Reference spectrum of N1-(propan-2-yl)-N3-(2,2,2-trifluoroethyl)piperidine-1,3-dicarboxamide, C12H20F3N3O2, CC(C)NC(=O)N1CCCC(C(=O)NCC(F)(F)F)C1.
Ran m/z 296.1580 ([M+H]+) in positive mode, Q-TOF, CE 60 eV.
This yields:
67.0544 5 / 82.0648 6 / 84.0809 93 / 106.0102 100 / 112.0762 4 / 126.0166 27 / 140.0694 4 / 182.0793 6
Ion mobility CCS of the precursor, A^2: 162.7
